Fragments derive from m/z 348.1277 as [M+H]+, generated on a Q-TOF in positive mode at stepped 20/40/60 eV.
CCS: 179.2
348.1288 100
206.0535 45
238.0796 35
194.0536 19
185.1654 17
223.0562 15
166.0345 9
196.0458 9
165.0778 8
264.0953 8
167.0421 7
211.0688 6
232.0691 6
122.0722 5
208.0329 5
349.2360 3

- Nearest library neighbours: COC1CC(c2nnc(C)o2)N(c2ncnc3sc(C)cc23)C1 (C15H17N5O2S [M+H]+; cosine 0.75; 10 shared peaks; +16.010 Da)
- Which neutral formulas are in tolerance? C10H21Cl2F2N7 (+0.2 ppm), C16H15F2N5O2 (+3.0 ppm), C11H21F3N3O4P (-5.1 ppm), C11H24ClFN3O4P (+7.8 ppm), C22H13N5 (+9.6 ppm); 68 CHNOPSFCl formulas within 10 ppm
- Provide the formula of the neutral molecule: C16H15F2N5O2
- What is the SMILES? COC1CC(c2nnc(C)o2)N(c2ncnc3cc(F)c(F)cc23)C1
